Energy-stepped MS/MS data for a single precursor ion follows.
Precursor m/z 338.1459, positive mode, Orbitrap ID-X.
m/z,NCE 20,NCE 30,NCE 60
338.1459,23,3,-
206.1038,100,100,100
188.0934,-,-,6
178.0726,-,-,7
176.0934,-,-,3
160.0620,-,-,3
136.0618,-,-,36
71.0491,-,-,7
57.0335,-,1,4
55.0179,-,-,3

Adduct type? [M+H]+. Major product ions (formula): 206.1038 C9H12N5O+, 136.0618 C5H6N5+. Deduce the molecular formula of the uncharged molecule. C14H19N5O5. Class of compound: Nucleosides, nucleotides, and analogues / Purine nucleosides. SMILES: OCC1OC(n2cnc3c(NC4CCOC4)ncnc32)C(O)C1O. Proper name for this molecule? Tecadenoson.
